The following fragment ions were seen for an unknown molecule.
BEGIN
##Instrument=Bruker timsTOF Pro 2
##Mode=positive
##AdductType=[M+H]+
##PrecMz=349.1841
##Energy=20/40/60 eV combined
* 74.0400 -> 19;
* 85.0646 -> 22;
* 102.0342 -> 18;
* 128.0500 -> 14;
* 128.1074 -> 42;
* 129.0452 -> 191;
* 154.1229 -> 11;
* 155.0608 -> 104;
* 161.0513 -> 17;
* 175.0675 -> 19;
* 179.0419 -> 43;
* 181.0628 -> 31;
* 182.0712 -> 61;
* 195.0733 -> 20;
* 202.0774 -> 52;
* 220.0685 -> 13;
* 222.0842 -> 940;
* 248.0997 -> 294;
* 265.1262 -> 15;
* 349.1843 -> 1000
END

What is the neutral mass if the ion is [M+H]+? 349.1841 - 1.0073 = 348.1768 Da.
Of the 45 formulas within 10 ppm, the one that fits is C18H22F2N4O (+1.9 ppm, RDBE 9).
Top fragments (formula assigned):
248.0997 C13H12F2N3+, loss of C5H11NO
222.0842 C11H10F2N3+, loss of C7H13NO
202.0774 C11H9FN3+, loss of C7H14FNO
182.0712 C11H8N3+, loss of C7H15F2NO
179.0419 C9H5F2N2+, loss of C9H18N2O
155.0608 C10H7N2+, loss of C8H16F2N2O
129.0452 C8H5N2+, loss of C10H18F2N2O
Cleavage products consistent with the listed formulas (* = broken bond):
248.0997 *CCN(CC*)c1nc(C(F)F)nc2ccccc12
179.0419 *c1nc(C(F)F)nc2ccccc12
129.0452 *c1nc(*)c2ccccc2n1
All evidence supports C18H22F2N4O with the connectivity FC(F)c1nc(N2CCN(CC3CCCO3)CC2)c2ccccc2n1.
